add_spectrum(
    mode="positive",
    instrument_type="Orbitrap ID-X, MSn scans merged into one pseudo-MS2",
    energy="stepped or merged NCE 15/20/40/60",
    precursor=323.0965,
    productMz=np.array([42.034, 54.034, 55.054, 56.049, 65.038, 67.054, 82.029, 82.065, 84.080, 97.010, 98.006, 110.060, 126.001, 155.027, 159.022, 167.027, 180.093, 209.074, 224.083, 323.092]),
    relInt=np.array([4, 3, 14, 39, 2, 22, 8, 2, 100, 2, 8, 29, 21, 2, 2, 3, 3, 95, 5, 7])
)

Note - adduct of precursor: [M+H]+
What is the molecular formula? C14H15FN4O2S
Give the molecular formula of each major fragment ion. 209.074 C10H13N2OS+; 84.080 C5H10N+; 56.049 C3H6N+
Characteristic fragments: 84.080 = tetrahydropyridinium (piperidine type)
Structural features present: urea; piperidine; thiophene; pyrimidine; aryl fluoride
Predicted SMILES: O=C(Nc1cccs1)N1CCCC(Oc2ncc(F)cn2)C1
